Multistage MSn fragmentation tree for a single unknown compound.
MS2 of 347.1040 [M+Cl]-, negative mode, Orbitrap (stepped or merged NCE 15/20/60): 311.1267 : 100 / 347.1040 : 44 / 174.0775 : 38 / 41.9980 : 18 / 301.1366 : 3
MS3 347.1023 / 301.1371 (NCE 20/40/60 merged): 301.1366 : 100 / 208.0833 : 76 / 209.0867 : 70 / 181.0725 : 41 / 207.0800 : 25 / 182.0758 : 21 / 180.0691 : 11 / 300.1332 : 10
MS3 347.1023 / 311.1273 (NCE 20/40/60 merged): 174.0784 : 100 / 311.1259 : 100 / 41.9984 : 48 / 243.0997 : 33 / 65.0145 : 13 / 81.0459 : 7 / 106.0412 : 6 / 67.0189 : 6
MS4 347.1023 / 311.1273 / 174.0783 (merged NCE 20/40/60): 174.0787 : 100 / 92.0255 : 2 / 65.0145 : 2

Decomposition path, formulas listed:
C15H16ClN6O2-, minus ClH gives C15H15N6O2-, minus C7H7NO2 gives C8H8N5-
Question: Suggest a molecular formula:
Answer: C15H16N6O2
Question: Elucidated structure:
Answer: Cc1nccn1-c1cc(NCCNC(=O)c2ccco2)ncn1
